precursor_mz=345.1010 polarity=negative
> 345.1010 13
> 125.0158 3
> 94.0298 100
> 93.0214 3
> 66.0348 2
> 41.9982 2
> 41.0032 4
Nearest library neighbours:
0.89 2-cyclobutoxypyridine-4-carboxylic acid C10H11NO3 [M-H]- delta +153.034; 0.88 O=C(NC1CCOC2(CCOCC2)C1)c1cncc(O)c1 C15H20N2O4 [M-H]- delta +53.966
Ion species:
[M-H]-
What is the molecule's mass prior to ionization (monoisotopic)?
346.1084
Formula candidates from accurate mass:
C18H19ClN2O3 (-0.4 ppm), C8H17ClF2N8O3 (+0.7 ppm), C19H14N4O3 (+4.9 ppm); 41 CHNOPSFCl formulas within 5 ppm
Elemental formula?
C18H19ClN2O3
Diagnostic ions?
41.9982 = cyanate
Structure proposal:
C(CNC(=O)c1ccnc(OC2CCOC2)c1)c1ccc(Cl)cc1
Which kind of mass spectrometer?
Orbitrap ID-X, MSn scans merged into one pseudo-MS2
Energy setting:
stepped or merged NCE 20/40/45/60
